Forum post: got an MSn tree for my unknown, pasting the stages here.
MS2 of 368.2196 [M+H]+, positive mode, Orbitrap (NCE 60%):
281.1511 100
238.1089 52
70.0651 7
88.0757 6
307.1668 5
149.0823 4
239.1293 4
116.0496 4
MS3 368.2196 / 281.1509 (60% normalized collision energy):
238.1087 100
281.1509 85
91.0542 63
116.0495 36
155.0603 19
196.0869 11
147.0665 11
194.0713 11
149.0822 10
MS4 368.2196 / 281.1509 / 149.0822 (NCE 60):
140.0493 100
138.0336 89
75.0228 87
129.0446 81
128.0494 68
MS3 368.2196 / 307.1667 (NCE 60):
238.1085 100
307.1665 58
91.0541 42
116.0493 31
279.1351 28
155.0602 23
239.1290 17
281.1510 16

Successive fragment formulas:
C19H26N7O+, minus C4H9NO gives C15H17N6+
C19H26N7O+, minus C2H7NO gives C17H19N6+
Question: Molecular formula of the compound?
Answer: C19H25N7O
Question: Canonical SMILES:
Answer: Cc1ccccc1Nc1nc(N2CCN(CCO)CC2)nc2c1cnn2C
